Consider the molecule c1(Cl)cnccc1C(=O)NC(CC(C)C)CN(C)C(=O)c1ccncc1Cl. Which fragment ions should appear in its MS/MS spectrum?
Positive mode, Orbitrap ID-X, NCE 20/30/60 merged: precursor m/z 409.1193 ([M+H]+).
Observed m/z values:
INTENSE (> 30 %) at m/z 139.9896 [C6H3ClNO+],239.0946 [C12H16ClN2O+],253.1103 [C13H18ClN2O+].
MODERATE (5–30 %) at m/z 55.0540 [C4H7+],83.0854 [C6H11+],111.9946 [C5H3ClN+],114.0103 [C5H5ClN+],114.1276 [C7H16N+],171.0319 [C7H8ClN2O+],183.0319 [C8H8ClN2O+],252.1264 [C13H19ClN3+],409.1194 [C19H23Cl2N4O2+].
FAINT (≤ 5 %) at m/z 84.9837,157.0161 [C6H6ClN2O+].
